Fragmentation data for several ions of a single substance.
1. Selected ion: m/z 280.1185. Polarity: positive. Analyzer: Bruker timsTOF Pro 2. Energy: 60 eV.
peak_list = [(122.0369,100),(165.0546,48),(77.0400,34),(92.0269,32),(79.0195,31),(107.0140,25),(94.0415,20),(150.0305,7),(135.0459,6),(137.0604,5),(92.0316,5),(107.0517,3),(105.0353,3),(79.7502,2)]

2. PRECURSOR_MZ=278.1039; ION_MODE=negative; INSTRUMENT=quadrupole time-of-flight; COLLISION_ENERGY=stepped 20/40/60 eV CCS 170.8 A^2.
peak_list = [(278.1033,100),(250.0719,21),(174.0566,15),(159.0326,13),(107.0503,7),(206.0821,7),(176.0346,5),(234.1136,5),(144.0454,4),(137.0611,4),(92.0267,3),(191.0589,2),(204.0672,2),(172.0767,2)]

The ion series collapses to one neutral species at 279.1112 from 280.1185 as [M+H]+, 279.1112 from 278.1039 as [M-H]-.
1. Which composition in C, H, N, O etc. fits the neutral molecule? C14H17NO5
2. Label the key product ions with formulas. from the [M+H]+ precursor, 165.0546 C9H9O3+; 122.0369 C7H6O2+; 92.0269 C6H4O+; 79.0195 C5H3O+; 77.0400 C6H5+
3. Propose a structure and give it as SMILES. COc1ccc(C(=O)NC2(C(=O)O)CCC2)c(OC)c1
